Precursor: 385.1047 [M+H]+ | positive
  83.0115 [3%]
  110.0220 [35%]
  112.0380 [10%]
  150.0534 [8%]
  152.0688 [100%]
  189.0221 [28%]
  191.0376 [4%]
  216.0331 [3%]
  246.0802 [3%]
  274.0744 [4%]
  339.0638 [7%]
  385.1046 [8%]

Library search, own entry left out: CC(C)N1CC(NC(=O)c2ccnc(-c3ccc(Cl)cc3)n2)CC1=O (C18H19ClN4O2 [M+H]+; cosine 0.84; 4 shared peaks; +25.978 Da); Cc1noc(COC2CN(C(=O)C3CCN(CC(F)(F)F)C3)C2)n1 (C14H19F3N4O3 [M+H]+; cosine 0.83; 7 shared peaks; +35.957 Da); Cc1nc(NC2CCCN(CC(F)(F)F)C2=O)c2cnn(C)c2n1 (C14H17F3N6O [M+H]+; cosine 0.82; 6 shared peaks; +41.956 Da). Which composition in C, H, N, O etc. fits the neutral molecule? C17H16ClF3N4O. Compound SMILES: C(=O)(NC1CCN(CC(F)(F)F)C1)c1ccnc(-c2ccc(Cl)cc2)n1. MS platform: Bruker timsTOF Pro 2. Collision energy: 40 eV. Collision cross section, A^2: 192.0.
